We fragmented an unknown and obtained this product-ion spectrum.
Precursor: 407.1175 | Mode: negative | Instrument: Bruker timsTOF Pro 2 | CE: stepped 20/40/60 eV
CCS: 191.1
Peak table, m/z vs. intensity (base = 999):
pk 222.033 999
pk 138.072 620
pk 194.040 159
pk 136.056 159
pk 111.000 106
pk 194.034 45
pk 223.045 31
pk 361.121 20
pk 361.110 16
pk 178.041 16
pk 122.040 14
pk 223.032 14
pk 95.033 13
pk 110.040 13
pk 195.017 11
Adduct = [M+HCOO]-
Formula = C19H20ClFN2O2
Groups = amide, benzene ring, aryl fluoride, aryl chloride
Smiles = CCN(C(=O)CCCNC(=O)c1ccc(Cl)cc1)c1ccc(F)cc1
Name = 4-[(4-chlorophenyl)formamido]-N-ethyl-N-(4-fluorophenyl)butanamide
